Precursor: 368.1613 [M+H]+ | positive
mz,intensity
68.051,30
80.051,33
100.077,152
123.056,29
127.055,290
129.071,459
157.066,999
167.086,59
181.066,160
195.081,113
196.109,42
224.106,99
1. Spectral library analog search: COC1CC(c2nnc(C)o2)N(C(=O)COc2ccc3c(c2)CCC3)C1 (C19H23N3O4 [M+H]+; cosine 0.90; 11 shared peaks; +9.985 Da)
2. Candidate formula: C20H21N3O4
3. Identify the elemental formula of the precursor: C20H22N3O4+
4. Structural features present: amide; methoxy; benzene ring; pyrrolidine
5. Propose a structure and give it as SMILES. COC1CC(c2nnc(C)o2)N(C(=O)COc2ccc3ccccc3c2)C1
6. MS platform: Bruker timsTOF Pro 2
7. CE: 40 eV
8. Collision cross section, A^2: 180.0
